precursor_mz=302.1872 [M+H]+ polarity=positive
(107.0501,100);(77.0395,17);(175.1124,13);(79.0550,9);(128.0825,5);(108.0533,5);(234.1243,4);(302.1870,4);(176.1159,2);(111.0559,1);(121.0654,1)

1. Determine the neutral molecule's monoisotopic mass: 301.1790
2. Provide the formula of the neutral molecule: C17H23N3O2
3. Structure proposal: CCCc1nnc(NCc2ccccc2OC2CCCC2)o1
4. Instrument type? Bruker timsTOF Pro 2
5. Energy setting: stepped 20/40/60 eV
6. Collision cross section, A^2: 174.9
